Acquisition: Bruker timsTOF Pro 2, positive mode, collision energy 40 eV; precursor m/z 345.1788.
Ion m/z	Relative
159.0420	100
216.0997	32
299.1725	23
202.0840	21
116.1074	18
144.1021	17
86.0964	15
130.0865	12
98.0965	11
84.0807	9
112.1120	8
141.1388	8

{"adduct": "[M+H]+", "formula": "C17H23F3N2O2", "groups": "carboxylic acid, tertiary amine, benzene ring, trifluoromethyl", "smiles": "C1CCN(Cc2ccc(C(F)(F)F)cc2)CCN1C(CC)C(=O)O"}
